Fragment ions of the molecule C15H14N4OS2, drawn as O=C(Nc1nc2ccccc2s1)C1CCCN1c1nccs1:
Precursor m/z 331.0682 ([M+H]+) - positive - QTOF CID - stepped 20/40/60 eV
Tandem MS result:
m/z  Relative intensity
181.0442  30
155.0451  5
153.0488  100
138.0252  3
126.0375  2
111.0015  6
86.0060  2
